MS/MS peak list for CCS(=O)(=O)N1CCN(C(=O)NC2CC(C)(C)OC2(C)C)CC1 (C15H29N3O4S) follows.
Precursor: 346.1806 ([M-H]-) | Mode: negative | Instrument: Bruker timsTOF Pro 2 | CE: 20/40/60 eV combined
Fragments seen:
346.182 8 C15H28N3O4S-
177.070 100 C6H13N2O2S-
149.039 18 C4H9N2O2S-
108.013 5 C2H6NO2S-
85.078 9 C4H9N2-
63.963 2 O2S-
